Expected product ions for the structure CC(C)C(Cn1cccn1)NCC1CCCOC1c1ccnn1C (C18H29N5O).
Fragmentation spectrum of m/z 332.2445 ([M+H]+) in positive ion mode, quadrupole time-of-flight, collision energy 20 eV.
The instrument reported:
strong (>30%): 166.135 332.245
medium (5-30%): 98.097 124.088 165.103 264.208
weak (<5%): 208.145
